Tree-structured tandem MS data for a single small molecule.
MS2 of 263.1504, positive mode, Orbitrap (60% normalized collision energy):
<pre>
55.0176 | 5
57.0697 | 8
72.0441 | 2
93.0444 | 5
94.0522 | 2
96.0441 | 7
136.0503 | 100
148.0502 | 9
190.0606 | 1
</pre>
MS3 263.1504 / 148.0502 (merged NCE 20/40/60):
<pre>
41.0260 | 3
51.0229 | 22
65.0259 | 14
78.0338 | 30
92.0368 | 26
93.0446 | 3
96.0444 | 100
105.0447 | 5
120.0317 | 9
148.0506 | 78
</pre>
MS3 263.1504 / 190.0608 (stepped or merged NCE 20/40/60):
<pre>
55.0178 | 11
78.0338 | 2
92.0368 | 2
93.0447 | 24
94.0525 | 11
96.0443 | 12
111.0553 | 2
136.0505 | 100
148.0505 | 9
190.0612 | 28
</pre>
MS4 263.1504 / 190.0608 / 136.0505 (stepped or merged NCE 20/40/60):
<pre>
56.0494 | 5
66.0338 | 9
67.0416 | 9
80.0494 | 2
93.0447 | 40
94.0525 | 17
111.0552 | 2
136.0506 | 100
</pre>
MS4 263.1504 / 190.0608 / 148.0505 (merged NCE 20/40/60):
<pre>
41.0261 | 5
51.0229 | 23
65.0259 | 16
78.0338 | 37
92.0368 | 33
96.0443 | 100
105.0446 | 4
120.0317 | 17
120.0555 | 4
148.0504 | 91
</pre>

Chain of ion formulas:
C13H19N4O2+, minus C6H13NO gives C7H6N3O+
C13H19N4O2+, minus C4H11N gives C9H8N3O2+, minus C3H2O gives C6H6N3O+
C13H19N4O2+, minus C4H11N gives C9H8N3O2+, minus C2H2O gives C7H6N3O+
Q: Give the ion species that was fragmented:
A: [M+H]+
Q: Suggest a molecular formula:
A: C13H18N4O2
Q: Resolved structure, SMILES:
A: CC(C)(C)NC(=O)CCn1nc2ccccn2c1=O
